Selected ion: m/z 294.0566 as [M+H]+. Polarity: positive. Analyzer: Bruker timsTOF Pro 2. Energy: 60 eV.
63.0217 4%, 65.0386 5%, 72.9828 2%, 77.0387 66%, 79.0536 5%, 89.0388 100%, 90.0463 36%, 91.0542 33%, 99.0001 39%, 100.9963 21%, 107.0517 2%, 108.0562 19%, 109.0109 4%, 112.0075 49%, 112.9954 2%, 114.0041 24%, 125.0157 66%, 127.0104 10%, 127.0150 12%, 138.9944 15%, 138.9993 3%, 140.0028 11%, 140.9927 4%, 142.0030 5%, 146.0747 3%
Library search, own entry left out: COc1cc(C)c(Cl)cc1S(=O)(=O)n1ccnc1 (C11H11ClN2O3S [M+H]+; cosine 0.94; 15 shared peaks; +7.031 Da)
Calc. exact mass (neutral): 293.0489
Which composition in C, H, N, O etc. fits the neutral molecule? C11H16ClNO4S
Which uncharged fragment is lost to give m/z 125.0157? C4H11NO4S
Any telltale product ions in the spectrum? 125.0157 = chlorobenzyl, 77.0387 = phenyl
Proposed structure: COc1cc(C)c(Cl)cc1S(=O)(=O)NCC(C)O
